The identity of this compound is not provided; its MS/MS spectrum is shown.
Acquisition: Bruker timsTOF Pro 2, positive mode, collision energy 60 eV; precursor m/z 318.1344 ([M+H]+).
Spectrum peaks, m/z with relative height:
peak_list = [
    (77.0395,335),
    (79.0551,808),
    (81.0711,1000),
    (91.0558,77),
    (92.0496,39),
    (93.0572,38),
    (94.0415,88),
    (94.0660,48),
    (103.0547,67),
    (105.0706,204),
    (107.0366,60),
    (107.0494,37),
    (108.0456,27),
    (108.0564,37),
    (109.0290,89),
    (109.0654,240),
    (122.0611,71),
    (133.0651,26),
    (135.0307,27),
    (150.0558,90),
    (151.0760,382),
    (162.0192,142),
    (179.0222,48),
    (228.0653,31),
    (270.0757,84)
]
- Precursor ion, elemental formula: C17H20NO5+
- If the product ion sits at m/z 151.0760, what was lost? C8H9NO3
- Give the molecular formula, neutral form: C17H19NO5
- Please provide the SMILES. COc1cc(C(=O)O)ccc1NC(=O)c1cc(C(C)C)oc1C
